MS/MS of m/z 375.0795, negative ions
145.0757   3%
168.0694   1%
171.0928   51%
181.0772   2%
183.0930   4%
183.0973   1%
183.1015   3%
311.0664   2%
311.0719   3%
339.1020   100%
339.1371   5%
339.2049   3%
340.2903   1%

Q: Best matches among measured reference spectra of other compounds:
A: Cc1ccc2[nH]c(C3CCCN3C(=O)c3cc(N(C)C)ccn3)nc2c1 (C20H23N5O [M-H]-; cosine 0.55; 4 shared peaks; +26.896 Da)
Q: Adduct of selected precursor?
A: [M+Cl]-
Q: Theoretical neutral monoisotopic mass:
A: 340.1091
Q: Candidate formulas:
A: C7H20Cl2F2N8O (-1.2 ppm), C11H16F4N6S (+2.3 ppm), C18H17ClN4O (+3.0 ppm), C13H19F3N2O3S (+9.6 ppm); 83 CHNOPSFCl formulas within 10 ppm
Q: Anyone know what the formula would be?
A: C18H17ClN4O
Q: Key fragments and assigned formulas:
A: 339.1020 C18H16ClN4O-, 183.0930 C12H11N2-, 171.0928 C11H11N2-, 145.0757 C9H9N2-
Q: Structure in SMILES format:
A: Clc1ccc(C(=O)N2CCCC2c2nc3cc(C)ccc3[nH]2)nc1
Q: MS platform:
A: Bruker timsTOF Pro 2
Q: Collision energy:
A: 20/40/60 eV combined
Q: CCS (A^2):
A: 187.8
